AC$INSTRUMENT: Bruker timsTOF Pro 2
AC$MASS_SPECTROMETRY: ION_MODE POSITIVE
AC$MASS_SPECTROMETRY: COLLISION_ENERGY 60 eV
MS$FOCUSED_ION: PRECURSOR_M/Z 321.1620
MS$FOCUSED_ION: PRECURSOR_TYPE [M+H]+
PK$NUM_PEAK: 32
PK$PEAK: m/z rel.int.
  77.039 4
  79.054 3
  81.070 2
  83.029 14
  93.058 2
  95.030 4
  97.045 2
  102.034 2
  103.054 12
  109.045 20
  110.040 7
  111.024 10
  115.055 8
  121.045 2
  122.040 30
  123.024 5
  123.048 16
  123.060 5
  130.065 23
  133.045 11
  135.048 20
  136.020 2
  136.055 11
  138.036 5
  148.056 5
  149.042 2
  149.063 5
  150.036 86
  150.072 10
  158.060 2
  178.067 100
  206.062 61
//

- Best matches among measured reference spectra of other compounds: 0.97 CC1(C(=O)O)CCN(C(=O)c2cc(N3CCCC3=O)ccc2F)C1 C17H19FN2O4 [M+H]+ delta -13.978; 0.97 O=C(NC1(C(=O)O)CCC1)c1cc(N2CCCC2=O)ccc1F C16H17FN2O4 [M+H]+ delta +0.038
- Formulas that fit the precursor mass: C8H23F2N6O3P (+3.1 ppm), C17H21FN2O3 (+3.4 ppm), C15H18F2N6 (-4.3 ppm), C13H20N8S (+4.9 ppm), C12H21F5N2O2 (+7.5 ppm); 36 CHNOPSFCl formulas within 10 ppm
- So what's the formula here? C17H21FN2O3
- Assigned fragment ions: 206.062 C11H9FNO2+; 178.067 C10H9FNO+; 150.036 C8H5FNO+; 135.048 C8H6FN+; 130.065 C9H8N+; 123.048 C7H6FN+; 122.040 C7H5FN+; 109.045 C7H6F+
- Diagnostic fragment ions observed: 109.045 = fluorobenzyl
- Output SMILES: CC1(O)CCN(C(=O)c2cc(N3CCCC3=O)ccc2F)CC1
